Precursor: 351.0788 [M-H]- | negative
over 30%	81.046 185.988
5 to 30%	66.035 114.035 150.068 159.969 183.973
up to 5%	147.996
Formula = C16H18Cl2N4O
Groups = amide; aniline nitrogen; benzene ring; pyrazole; aryl chloride
Smiles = c1cc(Cl)c(Cl)cc1N1CCCN(C(=O)c2cc(C)[nH]n2)CC1
Instrument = Bruker timsTOF Pro 2
Collision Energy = 60 eV
Ccs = 185.9
